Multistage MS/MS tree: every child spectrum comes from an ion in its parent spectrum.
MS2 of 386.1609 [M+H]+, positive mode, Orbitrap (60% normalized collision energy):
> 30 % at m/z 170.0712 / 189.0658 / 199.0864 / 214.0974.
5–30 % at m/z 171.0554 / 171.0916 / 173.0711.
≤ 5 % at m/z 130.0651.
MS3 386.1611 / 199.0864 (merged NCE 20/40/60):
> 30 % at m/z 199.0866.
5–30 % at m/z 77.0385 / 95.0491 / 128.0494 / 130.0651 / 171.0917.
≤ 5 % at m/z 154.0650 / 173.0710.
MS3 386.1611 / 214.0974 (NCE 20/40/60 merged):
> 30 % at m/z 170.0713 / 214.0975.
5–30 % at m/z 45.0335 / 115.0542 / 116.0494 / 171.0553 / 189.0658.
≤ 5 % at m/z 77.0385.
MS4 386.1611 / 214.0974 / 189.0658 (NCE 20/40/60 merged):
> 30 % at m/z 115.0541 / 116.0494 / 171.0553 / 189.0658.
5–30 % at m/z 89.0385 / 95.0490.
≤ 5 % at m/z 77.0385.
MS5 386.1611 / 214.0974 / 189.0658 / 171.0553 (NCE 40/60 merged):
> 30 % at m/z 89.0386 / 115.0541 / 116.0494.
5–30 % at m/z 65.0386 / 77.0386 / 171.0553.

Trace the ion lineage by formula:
C22H20N5O2+, minus C10H9N3O gives C12H11N2O+
C22H20N5O2+, minus C10H8N2O gives C12H12N3O+
Which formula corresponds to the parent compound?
C22H19N5O2
Structure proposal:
O=C(NCCn1nc(-c2ccccc2)ccc1=O)c1cc(-c2ccccc2)n[nH]1
